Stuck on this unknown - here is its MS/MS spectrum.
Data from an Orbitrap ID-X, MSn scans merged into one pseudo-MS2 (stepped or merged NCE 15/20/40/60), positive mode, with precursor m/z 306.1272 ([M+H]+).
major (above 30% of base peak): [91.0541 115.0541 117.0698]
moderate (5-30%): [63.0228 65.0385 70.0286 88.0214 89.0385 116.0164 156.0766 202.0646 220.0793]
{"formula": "C15H19N3O2S", "smiles": "C1CNC(=O)N1C(=O)N1CCSC(c2ccccc2)CC1"}
